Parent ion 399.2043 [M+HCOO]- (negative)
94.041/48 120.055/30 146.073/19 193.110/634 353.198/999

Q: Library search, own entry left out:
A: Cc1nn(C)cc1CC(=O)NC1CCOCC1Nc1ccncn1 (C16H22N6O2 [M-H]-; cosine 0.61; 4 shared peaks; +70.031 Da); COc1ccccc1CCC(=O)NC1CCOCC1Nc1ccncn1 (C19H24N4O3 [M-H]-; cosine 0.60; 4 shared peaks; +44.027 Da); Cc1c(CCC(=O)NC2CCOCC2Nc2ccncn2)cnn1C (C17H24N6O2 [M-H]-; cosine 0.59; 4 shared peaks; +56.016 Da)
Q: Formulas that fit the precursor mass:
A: C13H26N10S (-0.5 ppm), C20H26N4O2 (+1.5 ppm), C12H30N6O4S (+3.3 ppm), C17H36ClO3P (-8.4 ppm); 41 CHNOPSFCl formulas within 10 ppm
Q: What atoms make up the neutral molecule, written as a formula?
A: C20H26N4O2
Q: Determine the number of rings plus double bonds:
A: 10
Q: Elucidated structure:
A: c1c(C)ccc(CCC(=O)NC2CCOCC2Nc2ccncn2)c1C
Q: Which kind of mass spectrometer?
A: Bruker timsTOF Pro 2
Q: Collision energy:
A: 20/40/60 eV combined
Q: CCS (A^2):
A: 197.5
